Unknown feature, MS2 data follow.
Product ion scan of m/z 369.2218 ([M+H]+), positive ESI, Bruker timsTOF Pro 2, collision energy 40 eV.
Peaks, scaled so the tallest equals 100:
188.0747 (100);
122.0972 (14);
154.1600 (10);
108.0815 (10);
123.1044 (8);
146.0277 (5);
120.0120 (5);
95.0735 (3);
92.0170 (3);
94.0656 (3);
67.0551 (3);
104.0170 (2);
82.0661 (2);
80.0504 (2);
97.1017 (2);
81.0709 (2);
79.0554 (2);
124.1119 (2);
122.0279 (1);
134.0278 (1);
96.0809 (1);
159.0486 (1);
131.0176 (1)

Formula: C19H32N2O3S
Smiles: CC1CCC(N(C(=O)CN2CCS(=O)(=O)CC2C2CC2)C2CC2)CC1
